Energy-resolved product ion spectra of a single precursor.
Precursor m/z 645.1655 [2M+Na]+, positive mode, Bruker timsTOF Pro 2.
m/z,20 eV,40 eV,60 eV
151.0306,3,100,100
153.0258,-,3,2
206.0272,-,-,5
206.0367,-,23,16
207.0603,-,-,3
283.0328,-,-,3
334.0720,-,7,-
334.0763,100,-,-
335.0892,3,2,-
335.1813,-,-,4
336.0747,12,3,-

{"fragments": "206.0367 C7H9N3NaOS+; 151.0306 C5H8N2NaS+", "formula": "C12H17N5OS2", "smiles": "CN(Cc1cscn1)C(=O)Nc1nnc(C(C)(C)C)s1", "name": "1-(5-tert-butyl-1,3,4-thiadiazol-2-yl)-3-methyl-3-[(1,3-thiazol-4-yl)methyl]urea"}
